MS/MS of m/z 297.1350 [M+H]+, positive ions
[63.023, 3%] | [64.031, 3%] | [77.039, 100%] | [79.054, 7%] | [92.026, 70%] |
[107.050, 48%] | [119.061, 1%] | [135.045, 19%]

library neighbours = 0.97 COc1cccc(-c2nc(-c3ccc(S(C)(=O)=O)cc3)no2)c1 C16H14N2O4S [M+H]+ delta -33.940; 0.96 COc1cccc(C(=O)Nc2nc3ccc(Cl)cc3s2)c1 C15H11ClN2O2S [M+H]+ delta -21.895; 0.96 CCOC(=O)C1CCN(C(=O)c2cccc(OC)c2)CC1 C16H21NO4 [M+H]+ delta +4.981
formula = C16H16N4O2
diagnostic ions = 135.045 = methylenedioxybenzyl or methoxybenzoyl; 77.039 = phenyl
smiles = n1cc(NCCNC(=O)c2cccc(OC)c2)ccc1C#N
instrument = Bruker timsTOF Pro 2
collision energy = 60 eV
ccs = 179.7
